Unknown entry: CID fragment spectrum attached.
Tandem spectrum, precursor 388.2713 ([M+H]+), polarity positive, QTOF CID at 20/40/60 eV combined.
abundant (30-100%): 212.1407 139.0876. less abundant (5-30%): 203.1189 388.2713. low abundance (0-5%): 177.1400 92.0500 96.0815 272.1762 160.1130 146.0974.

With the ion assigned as [M+H]+, the free molecule has mass 388.2713 - 1.0073 = 387.2640.
Got 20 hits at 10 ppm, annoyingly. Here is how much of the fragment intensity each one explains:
C18H34FN5O3 -1.4 ppm, 99%
C21H33N5O2 +1.5 ppm, 100%
C19H38N3O3P -2.7 ppm, 98%
Formula C21H33N5O2 matches the most product ion signal (+1.5 ppm, 8 rings plus double bonds).
What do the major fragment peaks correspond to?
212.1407 C10H18N3O2+, loss of C11H16N2
203.1189 C12H15N2O+, loss of C9H19N3O
177.1400 C11H17N2+, loss of C10H17N3O2
139.0876 C7H11N2O+, loss of C14H23N3O
92.0500 C6H6N+, loss of C15H28N4O2
Which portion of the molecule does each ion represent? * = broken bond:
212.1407 *C(=O)NC1CCN(CC(=O)N(C)C)CC1
203.1189 *C(=O)N1CCC(Cc2cccnc2)CC1
177.1400 *N1CCC(Cc2cccnc2)CC1
92.0500 *Cc1cccnc1
It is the C21H33N5O2 compound drawn as CN(C)C(=O)CN1CCC(NC(=O)N2CCC(Cc3cccnc3)CC2)CC1.
